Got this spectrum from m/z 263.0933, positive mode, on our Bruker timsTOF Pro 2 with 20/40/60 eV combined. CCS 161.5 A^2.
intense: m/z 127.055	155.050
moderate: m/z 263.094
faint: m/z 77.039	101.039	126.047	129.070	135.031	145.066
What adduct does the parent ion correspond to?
[M+H]+
What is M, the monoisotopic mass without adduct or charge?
262.0855
What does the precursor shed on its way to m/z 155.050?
C4H4N4
What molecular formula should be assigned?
C15H10N4O
Structural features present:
nitrile, benzene ring, pyrazole
Proposed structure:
N#Cc1cnn(C(=O)c2ccc3ccccc3c2)c1N
